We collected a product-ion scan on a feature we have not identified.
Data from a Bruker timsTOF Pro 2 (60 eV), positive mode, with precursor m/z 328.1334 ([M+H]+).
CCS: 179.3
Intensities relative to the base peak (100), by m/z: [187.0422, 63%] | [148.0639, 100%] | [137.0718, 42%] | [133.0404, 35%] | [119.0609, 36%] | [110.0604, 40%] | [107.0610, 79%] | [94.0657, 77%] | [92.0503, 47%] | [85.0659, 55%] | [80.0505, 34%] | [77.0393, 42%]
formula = C14H21N3O4S
groups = amide, methoxy, aniline nitrogen, sulfonamide, benzene ring
smiles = CNc1ccc(S(N)(=O)=O)cc1NC(=O)CC1(OC)CCC1
name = 2-(1-methoxycyclobutyl)-N-[2-(methylamino)-5-sulfamoylphenyl]acetamide
